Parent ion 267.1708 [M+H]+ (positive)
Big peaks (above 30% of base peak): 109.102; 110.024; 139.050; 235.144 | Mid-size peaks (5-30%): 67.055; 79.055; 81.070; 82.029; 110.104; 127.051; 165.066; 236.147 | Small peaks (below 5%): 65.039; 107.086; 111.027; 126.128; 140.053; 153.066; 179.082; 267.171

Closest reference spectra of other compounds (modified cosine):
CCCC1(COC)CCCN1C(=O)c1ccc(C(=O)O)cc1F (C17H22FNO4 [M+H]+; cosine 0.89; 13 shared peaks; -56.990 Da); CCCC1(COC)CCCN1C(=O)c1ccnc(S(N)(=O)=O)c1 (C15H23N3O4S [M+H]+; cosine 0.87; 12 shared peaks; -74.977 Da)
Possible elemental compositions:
C14H22N2O3 (+1.8 ppm), C12H27O4P (-4.4 ppm), C13H27ClO3 (-5.1 ppm), C14H25ClF2 (+8.4 ppm), C14H22F4 (-8.4 ppm); 12 CHNOPSFCl formulas within 10 ppm
What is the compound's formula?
C14H22N2O3
Report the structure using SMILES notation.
c1c(C)noc1C(=O)N1CCCC1(CCC)COC
Instrument:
Bruker timsTOF Pro 2
Collision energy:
stepped 20/40/60 eV
Collision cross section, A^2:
161.5
